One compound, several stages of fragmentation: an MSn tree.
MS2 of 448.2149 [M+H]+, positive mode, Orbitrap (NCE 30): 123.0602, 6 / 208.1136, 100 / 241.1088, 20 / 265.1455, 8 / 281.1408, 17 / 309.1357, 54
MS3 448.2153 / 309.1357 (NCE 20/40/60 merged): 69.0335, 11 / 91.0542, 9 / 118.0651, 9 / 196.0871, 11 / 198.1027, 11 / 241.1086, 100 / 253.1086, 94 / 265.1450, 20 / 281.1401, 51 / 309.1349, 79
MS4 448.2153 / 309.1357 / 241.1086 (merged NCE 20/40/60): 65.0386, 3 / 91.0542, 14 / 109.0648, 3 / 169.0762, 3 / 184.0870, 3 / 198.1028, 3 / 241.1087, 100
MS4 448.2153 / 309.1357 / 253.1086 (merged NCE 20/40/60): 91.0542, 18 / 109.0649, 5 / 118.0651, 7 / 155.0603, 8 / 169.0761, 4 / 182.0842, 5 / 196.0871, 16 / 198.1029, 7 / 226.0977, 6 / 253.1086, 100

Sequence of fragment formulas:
C25H27FN5O2+, minus C8H10FN gives C17H17N4O2+, minus C4H4O gives C13H13N4O+
C25H27FN5O2+, minus C8H10FN gives C17H17N4O2+, minus C3H4O gives C14H13N4O+
Q: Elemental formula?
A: C25H26FN5O2
Q: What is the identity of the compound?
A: K-Ras-PDEdelta-IN-1
Q: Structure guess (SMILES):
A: c1cc(-n2cc3c(C)nn(CCCC(=O)NCCc4ccc(F)cc4)c(=O)c3n2)ccc1C
